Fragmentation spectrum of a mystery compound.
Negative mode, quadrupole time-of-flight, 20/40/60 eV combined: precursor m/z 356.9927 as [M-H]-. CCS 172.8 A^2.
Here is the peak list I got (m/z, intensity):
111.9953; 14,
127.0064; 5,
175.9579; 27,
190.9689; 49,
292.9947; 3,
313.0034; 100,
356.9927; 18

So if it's [M-H]-, the molecule itself is 356.9927 + 1.0073 = 358.0000 Da.
Formula: C11H10ClF3N2O4S, -0.6 ppm, RDBE 6 (one of 167 candidates at 10 ppm).
Assign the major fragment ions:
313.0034 C10H9ClF3N2O2S-, loss of carbon dioxide (CO2)
190.9689 C5H4ClN2O2S-, loss of C6H5F3O2
175.9579 C5H3ClNO2S-, loss of C6H6F3NO2
111.9953 C5H3ClN-, loss of C6H6F3NO4S
Fragment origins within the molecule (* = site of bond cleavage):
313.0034 *C1CN(S(=O)(=O)c2cncc(Cl)c2)CC1C(F)(F)F
190.9689 *N(*)S(=O)(=O)c1cncc(Cl)c1
175.9579 *S(=O)(=O)c1cncc(Cl)c1
111.9953 *c1cncc(Cl)c1
In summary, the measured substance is FC(F)(F)C1CN(S(=O)(=O)c2cncc(Cl)c2)CC1C(=O)O, of composition C11H10ClF3N2O4S.
